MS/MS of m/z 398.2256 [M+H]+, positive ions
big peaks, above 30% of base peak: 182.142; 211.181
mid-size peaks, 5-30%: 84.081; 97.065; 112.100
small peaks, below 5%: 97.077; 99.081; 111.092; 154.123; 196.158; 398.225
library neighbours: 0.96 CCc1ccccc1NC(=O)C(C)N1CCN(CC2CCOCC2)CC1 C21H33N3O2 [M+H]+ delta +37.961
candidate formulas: C20H29F2N3O3 (+1.6 ppm), C15H30ClF2N7O (+3.7 ppm), C13H32FN9S2 (-5.8 ppm); 55 CHNOPSFCl formulas within 10 ppm
formula: C20H29F2N3O3
rdbe: 7
smiles: CC(C(=O)Nc1ccccc1OC(F)F)N1CCN(CC2CCOCC2)CC1
instrument: Bruker timsTOF Pro 2
collision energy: 40 eV
ccs: 190.5
